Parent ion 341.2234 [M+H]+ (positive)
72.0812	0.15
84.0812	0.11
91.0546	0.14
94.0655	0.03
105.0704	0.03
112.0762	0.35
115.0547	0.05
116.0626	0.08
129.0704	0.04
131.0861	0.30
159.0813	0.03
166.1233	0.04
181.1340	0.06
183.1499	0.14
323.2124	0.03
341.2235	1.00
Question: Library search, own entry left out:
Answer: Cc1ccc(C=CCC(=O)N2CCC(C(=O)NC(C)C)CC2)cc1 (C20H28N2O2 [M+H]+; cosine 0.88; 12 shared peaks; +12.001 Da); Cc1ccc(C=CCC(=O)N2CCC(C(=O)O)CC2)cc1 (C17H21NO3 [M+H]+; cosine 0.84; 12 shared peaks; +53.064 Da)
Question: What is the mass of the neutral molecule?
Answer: 340.2151
Question: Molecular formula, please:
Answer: C21H28N2O2
Question: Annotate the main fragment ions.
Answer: 183.1499 C10H19N2O+, 131.0861 C10H11+, 112.0762 C6H10NO+, 91.0546 C7H7+, 72.0812 C4H10N+
Question: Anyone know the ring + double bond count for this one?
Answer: 9
Question: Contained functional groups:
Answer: amide, benzene ring, piperidine, pyrrolidine
Question: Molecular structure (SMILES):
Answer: Cc1ccc(C=CCC(=O)N2CCC(C(=O)N3CCCC3)CC2)cc1
Question: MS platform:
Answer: Bruker timsTOF Pro 2
Question: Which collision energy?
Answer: stepped 20/40/60 eV
Question: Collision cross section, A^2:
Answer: 190.4
